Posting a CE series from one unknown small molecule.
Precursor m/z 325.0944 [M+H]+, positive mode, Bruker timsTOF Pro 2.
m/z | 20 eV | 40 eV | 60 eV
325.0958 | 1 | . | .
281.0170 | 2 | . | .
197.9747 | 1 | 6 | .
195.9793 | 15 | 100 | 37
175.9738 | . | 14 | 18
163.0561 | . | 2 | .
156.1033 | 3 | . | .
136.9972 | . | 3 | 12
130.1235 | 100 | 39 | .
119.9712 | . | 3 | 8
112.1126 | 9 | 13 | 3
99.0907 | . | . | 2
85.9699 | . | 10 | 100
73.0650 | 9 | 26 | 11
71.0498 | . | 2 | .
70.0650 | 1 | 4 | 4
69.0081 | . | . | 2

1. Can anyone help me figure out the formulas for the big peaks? 195.9793 C4HF3N3OS+, 136.9972 C3H3F2N2S+, 130.1235 C7H16NO+, 112.1126 C7H14N+, 73.0650 C4H9O+
2. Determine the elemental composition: C11H15F3N4O2S
3. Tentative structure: O=C(Nc1nnc(C(F)(F)F)s1)N(CCCCO)C1CC1
